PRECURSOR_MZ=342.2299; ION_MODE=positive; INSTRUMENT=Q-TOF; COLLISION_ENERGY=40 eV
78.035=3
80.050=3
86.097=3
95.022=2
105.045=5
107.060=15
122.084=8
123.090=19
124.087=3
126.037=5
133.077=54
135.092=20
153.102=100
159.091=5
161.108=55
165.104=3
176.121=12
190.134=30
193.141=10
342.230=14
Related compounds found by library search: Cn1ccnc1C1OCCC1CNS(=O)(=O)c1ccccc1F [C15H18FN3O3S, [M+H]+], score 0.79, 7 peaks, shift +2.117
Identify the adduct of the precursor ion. [M+H]+
Formula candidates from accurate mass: C17H32N3O2P (-1.7 ppm), C19H27N5O (+3.1 ppm), C18H31NO5 (+7.0 ppm); 16 CHNOPSFCl formulas within 10 ppm
MolecularFormula: C19H27N5O
Label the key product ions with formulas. 190.134 C11H16N3+; 176.121 C10H14N3+; 161.108 C10H13N2+; 153.102 C8H13N2O+; 135.092 C8H11N2+; 133.077 C8H9N2+; 122.084 C7H10N2+; 107.060 C6H7N2+
RDBE: 9
Structure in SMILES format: n1(C)ccnc1C1OCCC1CNC1CCN(c2ccncc2)CC1
